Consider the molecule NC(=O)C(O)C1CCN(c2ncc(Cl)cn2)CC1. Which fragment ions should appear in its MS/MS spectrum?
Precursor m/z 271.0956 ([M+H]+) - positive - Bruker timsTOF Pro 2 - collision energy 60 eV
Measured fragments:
77.0393 150
79.0554 78 C6H7+
85.9799 162
103.0065 84
107.0481 143 C7H7O+
112.9908 746 C4H2ClN2+
115.0064 399 C4H4ClN2+
130.0177 175 C4H5ClN3+
140.0023 59 C5H3ClN3+
142.0172 999 C5H5ClN3+
154.0176 51 C6H5ClN3+
156.0326 89 C6H7ClN3+
179.0251 68
180.0332 71 C8H7ClN3+
192.0316 107 C9H7ClN3+
194.0488 65 C9H9ClN3+
